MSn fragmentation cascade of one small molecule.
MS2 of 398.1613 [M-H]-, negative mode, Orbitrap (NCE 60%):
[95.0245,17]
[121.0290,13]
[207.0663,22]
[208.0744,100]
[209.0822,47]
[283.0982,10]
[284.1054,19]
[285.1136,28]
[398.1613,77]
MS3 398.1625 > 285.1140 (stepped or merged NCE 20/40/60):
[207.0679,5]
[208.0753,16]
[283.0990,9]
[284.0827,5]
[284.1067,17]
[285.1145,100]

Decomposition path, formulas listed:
C23H20N5O2- -(C5H7NO2)-> C18H13N4-
Formula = C23H21N5O2
Smiles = O=C(c1cccc(Nc2c(-c3ccccc3)nc3cnccn23)c1)N1CCOCC1
Name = N-[3-(MORPHOLINE-4-CARBONYL)PHENYL]-2-PHENYLIMIDAZO[1,2-A]PYRAZIN-3-AMINE
